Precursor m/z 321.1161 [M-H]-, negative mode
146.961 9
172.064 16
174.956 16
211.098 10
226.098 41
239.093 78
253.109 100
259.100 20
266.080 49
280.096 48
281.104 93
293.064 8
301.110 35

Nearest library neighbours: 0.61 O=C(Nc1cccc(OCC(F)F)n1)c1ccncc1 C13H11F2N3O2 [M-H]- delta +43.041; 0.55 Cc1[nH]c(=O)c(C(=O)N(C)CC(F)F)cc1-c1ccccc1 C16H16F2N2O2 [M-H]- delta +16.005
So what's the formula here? C15H16F2N4O2
Formula, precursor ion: C15H15F2N4O2-
What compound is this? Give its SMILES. CC(=O)Nc1cc(C(=O)Nc2cnn(C)c2C(F)F)ccc1C
Library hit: N-[5-(difluoromethyl)-1-methyl-1H-pyrazol-4-yl]-3-acetamido-4-methylbenzamide
Instrument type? Orbitrap ID-X
CE: 30% (normalized)
